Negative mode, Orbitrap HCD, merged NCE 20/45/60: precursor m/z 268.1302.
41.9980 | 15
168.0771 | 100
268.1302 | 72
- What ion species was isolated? [M-H]-
- Candidate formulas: C12H19N3O4 (-0.3 ppm), C12H25ClFNS (-2.0 ppm), C7H20ClN7O2 (+2.9 ppm), C9H20FN3O5 (-4.5 ppm); 6 CHNOPSFCl formulas within 5 ppm
- State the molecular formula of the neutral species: C12H19N3O4
- Formula, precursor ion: C12H18N3O4-
- Assign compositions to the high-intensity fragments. 168.0771 C7H10N3O2-, 41.9980 CNO-
- Canonical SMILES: CC(C)(C)OC(=O)N1CCC2(CC1)NC(=O)NC2=O
